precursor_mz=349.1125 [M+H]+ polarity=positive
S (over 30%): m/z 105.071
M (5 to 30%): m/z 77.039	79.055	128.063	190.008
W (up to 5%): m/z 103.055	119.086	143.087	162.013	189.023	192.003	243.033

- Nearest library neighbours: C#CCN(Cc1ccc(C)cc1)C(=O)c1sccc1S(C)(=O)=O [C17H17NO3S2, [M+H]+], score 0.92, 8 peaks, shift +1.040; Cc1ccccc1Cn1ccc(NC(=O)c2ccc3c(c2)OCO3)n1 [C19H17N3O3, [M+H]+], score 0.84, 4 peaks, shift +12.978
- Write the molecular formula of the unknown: C19H16N4OS
- Diagnostic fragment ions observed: 77.039 = phenyl
- Assigned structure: C#CCN(Cc1ccc(C)cc1)C(=O)c1csc(-c2cnccn2)n1
- Molecule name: N-[(4-methylphenyl)methyl]-N-(prop-2-yn-1-yl)-2-(pyrazin-2-yl)-1,3-thiazole-4-carboxamide
- Instrument: Bruker timsTOF Pro 2
- Which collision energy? 40 eV
- CCS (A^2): 187.4
